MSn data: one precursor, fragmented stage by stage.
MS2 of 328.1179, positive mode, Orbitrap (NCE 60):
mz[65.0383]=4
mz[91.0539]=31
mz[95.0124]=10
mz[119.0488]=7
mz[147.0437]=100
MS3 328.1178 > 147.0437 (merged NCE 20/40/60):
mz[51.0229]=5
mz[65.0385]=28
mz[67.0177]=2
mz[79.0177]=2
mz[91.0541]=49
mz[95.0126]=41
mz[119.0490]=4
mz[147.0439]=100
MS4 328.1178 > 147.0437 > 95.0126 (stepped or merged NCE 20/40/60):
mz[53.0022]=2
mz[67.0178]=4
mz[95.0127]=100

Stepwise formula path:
C18H18NO5+ -(C9H11NO3)-> C9H7O2+ -(C4H4)-> C5H3O2+
Adduct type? [M+H]+. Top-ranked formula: C18H17NO5. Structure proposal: COc1ccccc1OCC(=O)NCc1ccc(-c2ccco2)o1.
